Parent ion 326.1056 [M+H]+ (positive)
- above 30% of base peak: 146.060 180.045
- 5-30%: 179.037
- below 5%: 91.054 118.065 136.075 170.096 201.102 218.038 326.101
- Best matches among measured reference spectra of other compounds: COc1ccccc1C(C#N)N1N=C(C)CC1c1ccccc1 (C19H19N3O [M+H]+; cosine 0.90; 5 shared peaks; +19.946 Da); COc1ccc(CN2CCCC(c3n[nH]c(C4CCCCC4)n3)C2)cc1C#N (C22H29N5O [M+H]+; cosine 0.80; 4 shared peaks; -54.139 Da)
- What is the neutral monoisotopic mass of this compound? 325.0982
- Possible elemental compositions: C18H16ClN3O (+0.4 ppm), C16H15N5OS (-4.3 ppm), C10H14F3N5O4 (-4.5 ppm); 27 CHNOPSFCl formulas within 5 ppm
- Assigned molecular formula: C18H16ClN3O
- Are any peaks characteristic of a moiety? 91.054 = benzyl/tropylium
- Notes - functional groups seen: methoxy; nitrile; benzene ring; aryl chloride
- Report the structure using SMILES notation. O(C)c1ccccc1C(C#N)N1CCC(c2ccc(Cl)cc2)=N1
- Instrument: Orbitrap ID-X
- CE: NCE 20%
